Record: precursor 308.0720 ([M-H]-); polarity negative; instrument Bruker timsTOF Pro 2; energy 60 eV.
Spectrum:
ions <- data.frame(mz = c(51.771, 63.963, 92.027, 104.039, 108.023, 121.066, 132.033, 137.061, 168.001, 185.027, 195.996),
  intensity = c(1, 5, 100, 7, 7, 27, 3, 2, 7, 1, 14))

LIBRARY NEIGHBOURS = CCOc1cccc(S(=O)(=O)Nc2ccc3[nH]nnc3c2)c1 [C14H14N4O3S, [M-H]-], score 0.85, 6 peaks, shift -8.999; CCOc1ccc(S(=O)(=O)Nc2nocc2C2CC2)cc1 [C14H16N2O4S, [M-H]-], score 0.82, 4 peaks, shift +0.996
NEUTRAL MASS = 309.0783
CANDIDATE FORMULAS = C8H18F2NO7P (+1.2 ppm), C13H12F5NO2 (+1.5 ppm), C13H21ClFNS2 (+1.5 ppm), C15H17Cl2N3 (-2.2 ppm), C13H15N3O4S (+3.1 ppm); 57 CHNOPSFCl formulas within 10 ppm
FORMULA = C13H15N3O4S
FRAGMENTS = 121.066 C8H9O-; 92.027 C4H2N3-; 63.963 O2S-
SMILES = CCOc1cccc(S(=O)(=O)Nc2noc(C3CC3)n2)c1
NAME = N-(5-cyclopropyl-1,2,4-oxadiazol-3-yl)-3-ethoxybenzene-1-sulfonamide
